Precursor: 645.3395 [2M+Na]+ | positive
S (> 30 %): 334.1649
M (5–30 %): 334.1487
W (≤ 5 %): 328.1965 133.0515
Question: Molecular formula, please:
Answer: C17H21N5O
Question: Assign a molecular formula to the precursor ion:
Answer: C34H42N10NaO2+
Question: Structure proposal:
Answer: C1CCC(c2nc3ccccc3o2)CN1Cc1nnc(C)n1C
Question: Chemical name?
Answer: 2-{1-[(4,5-dimethyl-4H-1,2,4-triazol-3-yl)methyl]piperidin-3-yl}-1,3-benzoxazole
Question: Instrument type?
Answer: Bruker timsTOF Pro 2
Question: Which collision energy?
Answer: 40 eV
Question: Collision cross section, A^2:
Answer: 236.2
